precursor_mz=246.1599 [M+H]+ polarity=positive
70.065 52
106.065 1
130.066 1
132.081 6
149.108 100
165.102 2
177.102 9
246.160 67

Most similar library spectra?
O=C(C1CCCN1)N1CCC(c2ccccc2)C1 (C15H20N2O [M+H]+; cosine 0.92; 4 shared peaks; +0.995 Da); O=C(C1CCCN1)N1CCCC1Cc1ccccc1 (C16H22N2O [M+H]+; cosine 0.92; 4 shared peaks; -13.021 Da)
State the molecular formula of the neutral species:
C14H19N3O
Key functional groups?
amide, secondary amine, pyridine, pyrrolidine
Assigned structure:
O=C(C1CCCN1)N1CCCC1c1cccnc1
Which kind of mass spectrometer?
Bruker timsTOF Pro 2
Which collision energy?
20 eV
CCS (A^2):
158.8
